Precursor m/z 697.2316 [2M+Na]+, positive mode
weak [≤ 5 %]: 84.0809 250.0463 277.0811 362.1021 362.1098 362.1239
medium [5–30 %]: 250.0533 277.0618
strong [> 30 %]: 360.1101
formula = C14H19N5O3S
fragments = 360.1101 C14H19N5NaO3S+
smiles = CCOc1ccc(S(=O)(=O)NC(C)c2nnnn2C2CC2)cc1
instrument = Bruker timsTOF Pro 2
collision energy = 40 eV
ccs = 270.9
